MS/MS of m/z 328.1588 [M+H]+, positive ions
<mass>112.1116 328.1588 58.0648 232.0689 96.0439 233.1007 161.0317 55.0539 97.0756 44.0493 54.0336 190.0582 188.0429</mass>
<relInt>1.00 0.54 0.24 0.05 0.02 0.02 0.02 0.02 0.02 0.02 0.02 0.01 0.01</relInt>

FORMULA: C17H21N5S
FRAGMENTS: 112.1116 C7H14N+; 58.0648 C3H8N+
RDBE: 10
GROUPS: tertiary amine, benzene ring
SMILES: c1ccc(-c2nnc3sc(CCN4CCCCCC4)nn23)cc1
INSTRUMENT: Orbitrap ID-X
COLLISION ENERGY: merged NCE 20/30/60
